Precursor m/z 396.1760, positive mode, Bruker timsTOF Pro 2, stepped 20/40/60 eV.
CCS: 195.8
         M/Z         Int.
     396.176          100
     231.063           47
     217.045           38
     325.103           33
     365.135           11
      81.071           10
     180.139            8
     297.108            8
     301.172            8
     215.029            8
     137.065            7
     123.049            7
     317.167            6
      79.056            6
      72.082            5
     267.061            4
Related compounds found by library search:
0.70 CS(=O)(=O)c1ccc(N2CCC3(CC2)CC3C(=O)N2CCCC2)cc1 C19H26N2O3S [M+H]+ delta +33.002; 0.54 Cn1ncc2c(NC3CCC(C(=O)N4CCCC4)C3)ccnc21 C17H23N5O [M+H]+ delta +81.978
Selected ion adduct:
[M+H]+
Chemical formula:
C19H26FN3O3S
Which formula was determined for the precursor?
C19H27FN3O3S+
Write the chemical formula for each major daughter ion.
365.135 C18H22FN2O3S+; 325.103 C15H18FN2O3S+; 81.071 C6H9+
Q: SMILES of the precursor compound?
CNS(=O)(=O)c1ccc(N2CCC3(CC2)CC3C(=O)N(C)C2CC2)c(F)c1
